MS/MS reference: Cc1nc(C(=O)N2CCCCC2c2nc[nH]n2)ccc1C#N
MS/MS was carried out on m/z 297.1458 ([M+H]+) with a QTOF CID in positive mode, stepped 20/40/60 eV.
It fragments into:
m/z = 297.1459 I = 100 annotation = C15H17N6O+; m/z = 117.0453 I = 71 annotation = C7H5N2+; m/z = 136.0877 I = 45 annotation = C7H10N3+; m/z = 228.1138 I = 27 annotation = C13H14N3O+; m/z = 84.0812 I = 20 annotation = C5H10N+; m/z = 90.0342 I = 17 annotation = C6H4N+; m/z = 145.0406 I = 16 annotation = C8H5N2O+; m/z = 279.1362 I = 11 annotation = C15H15N6+
CCS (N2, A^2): 170.2
